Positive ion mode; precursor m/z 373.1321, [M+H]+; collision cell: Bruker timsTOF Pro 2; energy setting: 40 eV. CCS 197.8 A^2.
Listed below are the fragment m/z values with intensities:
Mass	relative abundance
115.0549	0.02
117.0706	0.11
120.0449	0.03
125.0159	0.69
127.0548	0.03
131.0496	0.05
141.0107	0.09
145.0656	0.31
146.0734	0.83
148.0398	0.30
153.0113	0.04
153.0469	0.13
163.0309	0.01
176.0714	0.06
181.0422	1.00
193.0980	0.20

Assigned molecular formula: C20H21ClN2O3
Enter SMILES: CN(C)C(=O)c1cccc(C(=O)NC2CCCOc3cc(Cl)ccc32)c1
